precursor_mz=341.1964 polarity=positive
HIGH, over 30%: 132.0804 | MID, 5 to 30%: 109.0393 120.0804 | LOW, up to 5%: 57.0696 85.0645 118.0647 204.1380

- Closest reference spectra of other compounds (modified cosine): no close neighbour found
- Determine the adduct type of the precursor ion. [M+H]+
- Give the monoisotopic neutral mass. 340.1899
- Formula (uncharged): C19H24N4O2
- Which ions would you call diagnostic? 57.0696 = butyl cation
- Annotated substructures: amide, benzene ring, pyrazole
- Suggested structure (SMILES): CC(C)CC(=O)N1CCc2cc(CNC(=O)c3ccnn3C)ccc21
- Chemical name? 1-METHYL-N-{[1-(3-METHYLBUTANOYL)-2,3-DIHYDRO-1H-INDOL-5-YL]METHYL}-1H-PYRAZOLE-5-CARBOXAMIDE
- Instrument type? Orbitrap ID-X
- Collision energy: NCE 60%
